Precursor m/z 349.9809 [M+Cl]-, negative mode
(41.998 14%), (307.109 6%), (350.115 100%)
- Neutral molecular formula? C12H14INO
- MS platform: Orbitrap ID-X
- CE: NCE 20%
